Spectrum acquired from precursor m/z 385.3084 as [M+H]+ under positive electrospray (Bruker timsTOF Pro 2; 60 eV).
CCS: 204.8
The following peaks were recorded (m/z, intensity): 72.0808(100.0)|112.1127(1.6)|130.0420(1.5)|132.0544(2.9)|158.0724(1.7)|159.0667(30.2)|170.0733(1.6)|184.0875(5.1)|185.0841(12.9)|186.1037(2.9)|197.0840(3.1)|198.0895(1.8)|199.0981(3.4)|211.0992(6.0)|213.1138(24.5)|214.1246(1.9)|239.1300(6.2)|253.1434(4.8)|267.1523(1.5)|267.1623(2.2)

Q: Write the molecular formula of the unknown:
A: C22H36N6
Q: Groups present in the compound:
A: tertiary amine; aniline nitrogen; nitrile; pyridine; pyrrolidine
Q: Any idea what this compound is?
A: 2,6-bis(3-{[ethyl(methyl)amino]methyl}pyrrolidin-1-yl)pyridine-3-carbonitrile
Q: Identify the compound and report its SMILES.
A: CCN(C)CC1CCN(c2ccc(C#N)c(N3CCC(CN(C)CC)C3)n2)C1
